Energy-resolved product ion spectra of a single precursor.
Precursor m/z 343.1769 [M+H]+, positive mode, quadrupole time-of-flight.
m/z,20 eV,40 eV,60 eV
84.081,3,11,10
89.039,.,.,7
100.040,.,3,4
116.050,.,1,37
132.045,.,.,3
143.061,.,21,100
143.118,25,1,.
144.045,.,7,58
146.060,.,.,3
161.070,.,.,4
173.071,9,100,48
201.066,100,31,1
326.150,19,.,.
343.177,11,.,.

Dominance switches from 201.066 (C11H9N2O2+) to 143.061 (C9H7N2+) across the collision energy range.
FORMULA: C18H22N4O3
SMILES: NC(=O)CC1CCCCN1C(=O)Cn1cnc2c(C)cccc2c1=O
